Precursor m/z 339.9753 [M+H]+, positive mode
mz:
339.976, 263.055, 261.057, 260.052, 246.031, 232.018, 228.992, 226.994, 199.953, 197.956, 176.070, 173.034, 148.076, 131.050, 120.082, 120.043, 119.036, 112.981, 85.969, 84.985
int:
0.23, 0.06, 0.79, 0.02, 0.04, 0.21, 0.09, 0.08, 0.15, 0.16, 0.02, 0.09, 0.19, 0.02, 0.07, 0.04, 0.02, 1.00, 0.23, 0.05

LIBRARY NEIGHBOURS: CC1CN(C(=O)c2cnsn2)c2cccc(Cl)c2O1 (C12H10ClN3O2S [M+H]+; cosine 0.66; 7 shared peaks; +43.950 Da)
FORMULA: C12H10BrN3O2S
FRAGMENTS: 261.057 C12H11N3O2S+, 232.018 C10H6N3O2S+, 197.956 C7H5BrNO+, 148.076 C9H10NO+, 112.981 C3HN2OS+
SMILES: CC1CN(C(=O)c2cnsn2)c2cc(Br)ccc2O1
INSTRUMENT: Bruker timsTOF Pro 2
COLLISION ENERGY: stepped 20/40/60 eV
CCS: 160.9
